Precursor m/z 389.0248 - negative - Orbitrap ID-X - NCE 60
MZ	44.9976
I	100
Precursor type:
[M+HCOO]-
Formula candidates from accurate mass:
C13H14Cl2N4OS (+0.2 ppm), C14H3F3N6O2 (-1.0 ppm), C9H14F5O4PS (-1.3 ppm), C11H16Cl2FN2O3P (+1.8 ppm); 69 CHNOPSFCl formulas within 5 ppm
Which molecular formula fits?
C13H14Cl2N4OS
Moieties:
amide; thioether; benzene ring; aryl chloride
Propose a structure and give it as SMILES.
CCn1c(SCC(=O)NC)nnc1-c1ccc(Cl)cc1Cl
